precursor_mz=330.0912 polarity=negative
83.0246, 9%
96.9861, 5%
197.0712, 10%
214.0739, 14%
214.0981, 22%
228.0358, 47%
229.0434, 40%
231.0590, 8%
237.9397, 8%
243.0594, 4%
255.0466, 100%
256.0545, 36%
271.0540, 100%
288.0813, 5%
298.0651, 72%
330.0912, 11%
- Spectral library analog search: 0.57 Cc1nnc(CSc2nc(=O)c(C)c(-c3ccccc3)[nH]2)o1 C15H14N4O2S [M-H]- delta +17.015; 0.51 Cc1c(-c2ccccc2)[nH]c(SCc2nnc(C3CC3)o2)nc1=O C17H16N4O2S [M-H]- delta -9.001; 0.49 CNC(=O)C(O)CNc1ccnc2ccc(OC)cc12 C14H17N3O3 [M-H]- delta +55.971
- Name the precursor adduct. [M-H]-
- Enter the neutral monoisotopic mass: 331.0991
- Formulas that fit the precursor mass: C9H11F6N7 (+1.4 ppm), C16H17N3O3S (-1.8 ppm), C14H11F2N7O (-2.5 ppm), C12H20ClF2NO5 (-4.0 ppm), C16H15ClFN5 (-4.6 ppm); 35 CHNOPSFCl formulas within 5 ppm
- So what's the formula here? C16H17N3O3S
- Calculated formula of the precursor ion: C16H16N3O3S-
- Assigned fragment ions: 298.0651 C15H12N3O2S-; 271.0540 C14H11N2O2S-; 256.0545 C13H10N3OS-; 229.0434 C12H9N2OS-; 228.0358 C12H8N2OS-
- Please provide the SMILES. O=C(c1csc(NC(C)=O)n1)N1CCCc2cccc(OC)c21
- Instrument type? Orbitrap ID-X
- Collision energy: NCE 30%
